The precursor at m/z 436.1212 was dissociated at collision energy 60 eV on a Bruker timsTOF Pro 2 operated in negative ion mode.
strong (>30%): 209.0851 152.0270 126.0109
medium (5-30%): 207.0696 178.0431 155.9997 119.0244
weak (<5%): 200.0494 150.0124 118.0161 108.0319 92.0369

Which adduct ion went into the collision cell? [M-H]-. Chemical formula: C19H24ClN5O3S. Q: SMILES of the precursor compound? c1nc(NC(=O)N2CCC(Nc3ccc(Cl)cc3)CC2)ccc1S(=O)(=O)N(C)C. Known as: 4-[(4-chlorophenyl)amino]-N-[5-(dimethylsulfamoyl)pyridin-2-yl]piperidine-1-carboxamide.
